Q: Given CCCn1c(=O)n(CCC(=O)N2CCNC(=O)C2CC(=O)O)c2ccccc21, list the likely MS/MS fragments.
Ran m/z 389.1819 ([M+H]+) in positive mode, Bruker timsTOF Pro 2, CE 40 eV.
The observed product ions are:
147.056: I = 6 "C8H7N2O+"; 153.067: I = 2 "C7H9N2O2+"; 177.103: I = 5 "C10H13N2O+"; 189.103: I = 100 "C11H13N2O+"; 231.114: I = 9 "C13H15N2O2+"
